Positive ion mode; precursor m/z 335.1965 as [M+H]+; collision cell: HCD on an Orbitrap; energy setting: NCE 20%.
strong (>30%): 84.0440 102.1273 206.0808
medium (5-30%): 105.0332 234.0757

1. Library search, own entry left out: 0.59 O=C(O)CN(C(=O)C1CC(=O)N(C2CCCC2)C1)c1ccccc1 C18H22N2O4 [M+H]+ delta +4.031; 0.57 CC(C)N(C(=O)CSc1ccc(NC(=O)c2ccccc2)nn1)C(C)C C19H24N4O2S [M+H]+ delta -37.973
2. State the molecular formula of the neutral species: C18H26N2O4
3. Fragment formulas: 234.0757 C12H12NO4+; 206.0808 C11H12NO3+; 105.0332 C7H5O+; 102.1273 C6H16N+; 84.0440 C4H6NO+
4. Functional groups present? carboxylic acid; amide; benzene ring
5. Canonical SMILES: C(CC(NC(=O)c1ccccc1)C(=O)N(CCC)CCC)C(=O)O
6. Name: proglumide
